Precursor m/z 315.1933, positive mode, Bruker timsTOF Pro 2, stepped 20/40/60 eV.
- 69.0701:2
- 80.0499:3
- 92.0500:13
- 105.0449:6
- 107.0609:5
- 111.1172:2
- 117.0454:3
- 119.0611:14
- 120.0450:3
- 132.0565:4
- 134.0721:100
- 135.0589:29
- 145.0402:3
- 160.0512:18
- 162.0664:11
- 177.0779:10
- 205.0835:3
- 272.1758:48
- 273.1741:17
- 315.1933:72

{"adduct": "[M+H]+", "formula": "C16H22N6O", "fragments": "120.0450 C7H6NO+; 92.0500 C6H6N+", "smiles": "CC1CC(C)CC(NC(=O)c2cccc(-n3nnnc3N)c2)C1", "name": "3-(5-amino-1H-1,2,3,4-tetrazol-1-yl)-N-(3,5-dimethylcyclohexyl)benzamide"}
